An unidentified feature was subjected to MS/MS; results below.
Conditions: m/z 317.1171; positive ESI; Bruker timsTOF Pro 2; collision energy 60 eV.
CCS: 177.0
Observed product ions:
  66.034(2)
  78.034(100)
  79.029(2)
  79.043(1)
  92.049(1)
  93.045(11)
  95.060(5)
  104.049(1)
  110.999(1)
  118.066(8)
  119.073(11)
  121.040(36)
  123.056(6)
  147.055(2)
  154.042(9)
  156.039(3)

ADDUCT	[M+H]+
FORMULA	C16H17ClN4O
SMILES	Nc1ccncc1C(=O)N1CCN(c2cccc(Cl)c2)CC1
